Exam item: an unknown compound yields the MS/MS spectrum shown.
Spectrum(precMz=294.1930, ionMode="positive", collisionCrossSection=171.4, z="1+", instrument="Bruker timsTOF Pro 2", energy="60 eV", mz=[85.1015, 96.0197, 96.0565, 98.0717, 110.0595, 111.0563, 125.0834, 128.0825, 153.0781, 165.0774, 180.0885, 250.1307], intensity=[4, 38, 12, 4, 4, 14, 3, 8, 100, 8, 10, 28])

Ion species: [M+H]+
Candidate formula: C14H23N5O2
Propose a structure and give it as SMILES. C(C)(CC)(CC)C(=O)NCc1nnc2n1CCN(C)C2=O
Q: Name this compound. 2-ethyl-2-methyl-N-({7-methyl-8-oxo-5H,6H,7H,8H-[1,2,4]triazolo[4,3-a]pyrazin-3-yl}methyl)butanamide
